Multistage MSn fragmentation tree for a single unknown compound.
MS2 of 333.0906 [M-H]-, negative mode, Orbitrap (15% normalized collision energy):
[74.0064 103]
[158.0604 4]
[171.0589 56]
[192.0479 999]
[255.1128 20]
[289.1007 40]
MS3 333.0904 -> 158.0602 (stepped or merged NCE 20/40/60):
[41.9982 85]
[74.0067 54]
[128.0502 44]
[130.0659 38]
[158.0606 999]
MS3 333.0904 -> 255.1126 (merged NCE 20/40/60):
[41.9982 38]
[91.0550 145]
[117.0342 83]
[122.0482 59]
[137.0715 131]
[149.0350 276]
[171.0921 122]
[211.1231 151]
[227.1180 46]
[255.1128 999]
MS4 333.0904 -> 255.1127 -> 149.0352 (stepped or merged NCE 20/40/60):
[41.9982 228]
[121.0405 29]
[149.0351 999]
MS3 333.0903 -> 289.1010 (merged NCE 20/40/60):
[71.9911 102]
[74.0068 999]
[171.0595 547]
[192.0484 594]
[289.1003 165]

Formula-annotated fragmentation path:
C16H17N2O4S- -(C6H9NO3S)-> C10H8NO-
C16H17N2O4S- -(CH2O2S)-> C15H15N2O2- -(C8H10)-> C7H5N2O2-
C16H17N2O4S- -(CO2)-> C15H17N2O2S-
Provide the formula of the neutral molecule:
C16H18N2O4S
Based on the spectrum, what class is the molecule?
Amino acids, peptides, and analogues
NP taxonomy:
Amino acids and Peptides > β-lactams
Assigned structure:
CC1(C)SC2C(NC(=O)Cc3ccccc3)C(=O)N2C1C(=O)O
Title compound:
penicillin g
Family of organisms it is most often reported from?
Trichocomaceae
